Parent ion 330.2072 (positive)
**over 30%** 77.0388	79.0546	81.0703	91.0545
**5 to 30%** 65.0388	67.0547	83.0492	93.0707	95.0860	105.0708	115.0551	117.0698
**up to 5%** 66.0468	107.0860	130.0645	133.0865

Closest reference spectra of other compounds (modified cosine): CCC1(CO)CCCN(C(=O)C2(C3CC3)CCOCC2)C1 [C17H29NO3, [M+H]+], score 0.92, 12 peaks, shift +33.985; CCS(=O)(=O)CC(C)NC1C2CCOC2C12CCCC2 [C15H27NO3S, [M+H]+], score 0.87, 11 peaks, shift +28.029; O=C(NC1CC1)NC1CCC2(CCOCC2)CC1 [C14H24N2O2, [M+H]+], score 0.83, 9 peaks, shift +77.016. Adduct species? [M+H]+. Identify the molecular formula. C20H27NO3. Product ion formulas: 105.0708 C8H9+, 95.0860 C7H11+, 91.0545 C7H7+, 83.0492 C5H7O+, 81.0703 C6H9+, 79.0546 C6H7+, 77.0388 C6H5+, 67.0547 C5H7+. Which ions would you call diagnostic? 77.0388 = phenyl. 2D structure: C=CCC1(C(=O)N2CCOC(C)(c3ccccc3)C2)CCOCC1. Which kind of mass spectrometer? Bruker timsTOF Pro 2. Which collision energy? 60 eV. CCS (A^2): 172.2.
